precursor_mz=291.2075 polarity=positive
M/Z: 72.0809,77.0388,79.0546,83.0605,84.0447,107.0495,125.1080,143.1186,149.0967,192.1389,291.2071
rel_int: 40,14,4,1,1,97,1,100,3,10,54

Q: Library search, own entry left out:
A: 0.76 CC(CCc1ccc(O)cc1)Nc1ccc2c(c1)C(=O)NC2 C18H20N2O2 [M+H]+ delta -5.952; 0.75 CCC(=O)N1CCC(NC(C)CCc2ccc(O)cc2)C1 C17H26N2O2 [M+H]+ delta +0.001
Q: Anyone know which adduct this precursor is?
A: [M+H]+
Q: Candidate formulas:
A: C14H27FN2O3 (-1.2 ppm), C17H26N2O2 (+2.7 ppm), C15H31O3P (-3.0 ppm), C16H31ClO2 (-3.6 ppm), C12H24F2N6 (-9.7 ppm); 9 CHNOPSFCl formulas within 10 ppm
Q: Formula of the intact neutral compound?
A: C17H26N2O2
Q: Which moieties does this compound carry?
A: lactam; phenol; secondary amine; benzene ring
Q: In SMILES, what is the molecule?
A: CC(CCc1ccc(O)cc1)NC1CCN(C(C)C)C1=O
Q: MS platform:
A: Bruker timsTOF Pro 2
Q: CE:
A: stepped 20/40/60 eV
Q: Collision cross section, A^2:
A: 167.2
